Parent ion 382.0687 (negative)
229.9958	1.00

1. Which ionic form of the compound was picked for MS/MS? [M-H]-
2. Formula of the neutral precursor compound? C16H15F2N3O4S
3. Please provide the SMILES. COc1ccnc(C[S+]([O-])c2nc3ccc(OC(F)F)cc3[nH]2)c1OC
4. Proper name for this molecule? pantoprazole
5. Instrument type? Orbitrap ID-X
6. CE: NCE 20
